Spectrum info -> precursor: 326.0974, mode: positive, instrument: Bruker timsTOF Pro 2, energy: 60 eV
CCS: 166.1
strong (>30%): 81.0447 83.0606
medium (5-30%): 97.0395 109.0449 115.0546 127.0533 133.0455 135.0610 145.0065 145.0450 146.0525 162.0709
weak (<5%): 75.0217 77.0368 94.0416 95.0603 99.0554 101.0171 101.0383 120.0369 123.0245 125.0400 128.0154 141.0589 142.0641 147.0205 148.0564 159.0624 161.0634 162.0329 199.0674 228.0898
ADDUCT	[M+H]+
CANDIDATE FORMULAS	C14H16FN3O3S (+1.5 ppm), C13H15N3O7 (-2.7 ppm), C9H16F5N3O2S (+5.5 ppm), C14H11N7O3 (-6.8 ppm); 64 CHNOPSFCl formulas within 10 ppm
FORMULA	C14H16FN3O3S
FRAGMENTS	162.0709 C10H9FN+; 145.0065 C4H5N2O2S+; 135.0610 C9H8F+; 133.0455 C9H6F+; 115.0546 C9H7+; 109.0449 C7H6F+; 83.0606 C4H7N2+; 81.0447 C4H5N2+
SMILES	Cn1nccc1S(=O)(=O)N1CC(O)CC1c1ccc(F)cc1
